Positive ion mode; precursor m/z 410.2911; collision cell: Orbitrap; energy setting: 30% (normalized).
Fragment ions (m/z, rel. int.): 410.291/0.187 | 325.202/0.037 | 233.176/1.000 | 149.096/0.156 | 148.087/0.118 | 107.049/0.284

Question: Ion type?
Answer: [M+H]+
Question: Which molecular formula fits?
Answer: C24H35N5O
Question: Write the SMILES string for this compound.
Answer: CCCN1CCN(c2ncc3c(n2)CCN(Cc2ccc(OC(C)C)cc2)C3)CC1
Question: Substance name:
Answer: 1-(6-{[4-(PROPAN-2-YLOXY)PHENYL]METHYL}-5H,6H,7H,8H-PYRIDO[4,3-D]PYRIMIDIN-2-YL)-4-PROPYLPIPERAZINE
